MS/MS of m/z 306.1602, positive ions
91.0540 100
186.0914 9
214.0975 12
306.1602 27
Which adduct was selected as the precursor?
[M+H]+
Molecular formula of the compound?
C19H19N3O
State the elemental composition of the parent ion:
C19H20N3O+
Annotated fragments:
214.0975 C12H12N3O+; 91.0540 C7H7+
Substructures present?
tertiary amine, benzene ring, pyrimidine
Translate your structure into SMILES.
CN(Cc1ccccc1)Cc1cc(=O)nc(-c2ccccc2)[nH]1
Instrument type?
Orbitrap ID-X
Collision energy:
30% (normalized)
